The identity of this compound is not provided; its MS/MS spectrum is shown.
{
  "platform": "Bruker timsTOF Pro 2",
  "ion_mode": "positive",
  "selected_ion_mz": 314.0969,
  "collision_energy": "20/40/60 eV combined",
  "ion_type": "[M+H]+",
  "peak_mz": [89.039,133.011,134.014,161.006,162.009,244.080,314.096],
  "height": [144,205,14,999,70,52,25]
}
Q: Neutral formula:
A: C16H15N3O2S
Q: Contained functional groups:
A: amide, benzene ring, piperidine, thiophene
Q: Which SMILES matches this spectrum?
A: O=C(c1cc2ccccc2s1)N1CCCCC1c1ncon1
